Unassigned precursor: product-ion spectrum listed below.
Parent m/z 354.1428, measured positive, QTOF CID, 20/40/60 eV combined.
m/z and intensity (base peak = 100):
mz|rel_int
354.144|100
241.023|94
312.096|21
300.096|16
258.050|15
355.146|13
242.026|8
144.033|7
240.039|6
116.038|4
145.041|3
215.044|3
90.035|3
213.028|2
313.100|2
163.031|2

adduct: [M+H]+
neutral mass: 353.1351
fragments: 312.096 C14H13F3N3O2+; 300.096 C13H13F3N3O2+; 258.050 C10H7F3N3O2+; 241.023 C10H4F3N2O2+; 240.039 C10H5F3N3O+
formula: C17H18F3N3O2
groups: amide, benzene ring, trifluoromethyl
smiles: CC(C)N(C(=O)c1ccc(-c2noc(C(F)(F)F)n2)cc1)C1CCC1
name: N-cyclobutyl-N-(propan-2-yl)-4-[5-(trifluoromethyl)-1,2,4-oxadiazol-3-yl]benzamide
